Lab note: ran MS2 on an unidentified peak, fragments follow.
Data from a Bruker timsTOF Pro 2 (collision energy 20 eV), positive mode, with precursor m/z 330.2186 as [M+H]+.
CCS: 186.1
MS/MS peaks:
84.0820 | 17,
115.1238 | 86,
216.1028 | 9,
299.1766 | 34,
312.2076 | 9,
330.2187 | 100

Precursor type [M+H]+; M(neutral) = 330.2186 - 1.0073 = 329.2113 Da.
My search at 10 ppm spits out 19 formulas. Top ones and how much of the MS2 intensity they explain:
C10H29FN7O2P +2.7 ppm, 89%
C19H27N3O2 +3.0 ppm, 89%
C9H25F2N9O2 +4.2 ppm, 89%
Fragment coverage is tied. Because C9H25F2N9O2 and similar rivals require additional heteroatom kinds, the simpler C19H27N3O2 is chosen (+3.0 ppm; RDBE 8).
Product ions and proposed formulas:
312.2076 C19H26N3O+, loss of water (H2O)
299.1766 C18H23N2O2+, loss of methylamine (CH5N)
216.1028 C13H14NO2+, loss of C6H14N2
115.1238 C6H15N2+, loss of C13H13NO2
84.0820 C5H10N+, loss of C14H18N2O2
Candidate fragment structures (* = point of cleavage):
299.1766 *CC1CCCN1C(=O)C1CCN(c2ccc(C)c(C)c2)C1=O
216.1028 *C(=O)C1CCN(c2ccc(C)c(C)c2)C1=O
115.1238 *N1CCCC1CNC
Thus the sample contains 1-(3,4-dimethylphenyl)-3-{2-[(methylamino)methyl]pyrrolidine-1-carbonyl}pyrrolidin-2-one (C19H27N3O2), drawn as CNCC1CCCN1C(=O)C1CCN(c2ccc(C)c(C)c2)C1=O.
